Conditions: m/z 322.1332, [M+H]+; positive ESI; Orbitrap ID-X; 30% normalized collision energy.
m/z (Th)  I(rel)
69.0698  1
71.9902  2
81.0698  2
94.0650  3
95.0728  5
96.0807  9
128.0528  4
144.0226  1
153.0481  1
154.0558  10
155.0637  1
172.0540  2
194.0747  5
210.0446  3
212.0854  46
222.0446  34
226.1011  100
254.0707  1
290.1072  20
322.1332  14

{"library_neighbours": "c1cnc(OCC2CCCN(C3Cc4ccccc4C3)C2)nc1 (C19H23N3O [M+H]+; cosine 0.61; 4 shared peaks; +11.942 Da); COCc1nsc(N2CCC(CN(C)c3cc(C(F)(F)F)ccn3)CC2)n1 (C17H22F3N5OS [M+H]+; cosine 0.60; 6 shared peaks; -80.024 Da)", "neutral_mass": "321.1259", "candidate_formulas": "C14H19N5O2S (-0.1 ppm), C22H15N3 (-2.1 ppm), C10H22ClF2N3O4 (-2.4 ppm), C16H20ClN3O2 (+4.7 ppm); 22 CHNOPSFCl formulas within 5 ppm", "formula": "C14H19N5O2S", "fragments": "290.1072 C13H16N5OS+, 226.1011 C10H16N3OS+, 212.0854 C9H14N3OS+"}
